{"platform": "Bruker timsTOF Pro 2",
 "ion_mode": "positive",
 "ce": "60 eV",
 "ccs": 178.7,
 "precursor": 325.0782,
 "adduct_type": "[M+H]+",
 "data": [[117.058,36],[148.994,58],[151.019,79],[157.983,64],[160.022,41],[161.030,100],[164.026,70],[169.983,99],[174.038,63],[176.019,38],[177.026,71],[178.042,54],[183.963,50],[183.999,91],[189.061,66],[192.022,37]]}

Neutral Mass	324.0699
Precursor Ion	C15H18ClN2O2S+
Formula	C15H17ClN2O2S
Rdbe	8
Name	1-[3-(7-chloro-2,3,4,5-tetrahydro-1,5-benzothiazepine-5-carbonyl)azetidin-1-yl]ethan-1-one
Smiles	CC(=O)N1CC(C(=O)N2CCCSc3ccc(Cl)cc32)C1
